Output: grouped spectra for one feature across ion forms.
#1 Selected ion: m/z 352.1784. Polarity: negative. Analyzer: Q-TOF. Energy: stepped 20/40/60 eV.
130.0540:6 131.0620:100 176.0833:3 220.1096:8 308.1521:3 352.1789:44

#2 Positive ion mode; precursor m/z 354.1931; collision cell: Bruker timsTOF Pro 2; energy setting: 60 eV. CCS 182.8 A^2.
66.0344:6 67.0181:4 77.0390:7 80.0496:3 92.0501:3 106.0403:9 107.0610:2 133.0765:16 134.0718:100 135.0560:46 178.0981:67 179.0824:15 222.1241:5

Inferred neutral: 353.1857 from 352.1784 as [M-H]-, 353.1858 from 354.1931 as [M+H]+
formula: C19H23N5O2
fragments: from the [M+H]+ precursor, 179.0824 C9H11N2O2+; 178.0981 C9H12N3O+; 135.0560 C7H7N2O+; 134.0718 C7H8N3+; 133.0765 C8H9N2+
smiles: Cc1nc2ccccc2n1CCNC(=O)c1n[nH]c2c1CC(C)OC2C
